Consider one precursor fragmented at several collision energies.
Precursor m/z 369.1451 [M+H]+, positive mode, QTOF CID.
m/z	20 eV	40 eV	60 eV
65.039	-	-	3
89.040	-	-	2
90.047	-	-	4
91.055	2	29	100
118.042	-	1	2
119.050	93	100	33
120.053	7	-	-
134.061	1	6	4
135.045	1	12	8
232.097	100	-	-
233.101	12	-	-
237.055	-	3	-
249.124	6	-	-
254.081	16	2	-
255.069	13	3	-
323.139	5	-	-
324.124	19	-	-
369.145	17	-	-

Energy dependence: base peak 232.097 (C13H14NO3+) at low CE -> 91.055 (C7H7+) at high CE.
Fragments: 324.124 C19H18NO4+, 254.081 C15H12NO3+, 232.097 C13H14NO3+, 135.045 C8H7O2+, 119.050 C8H7O+, 91.055 C7H7+
Formula: C20H20N2O5
Smiles: NC(=O)c1ccccc1OCc1cccc(C(=O)N2CCCC2C(=O)O)c1
Name: (2R)-1-{3-[(2-carbamoylphenoxy)methyl]benzoyl}pyrrolidine-2-carboxylic acid
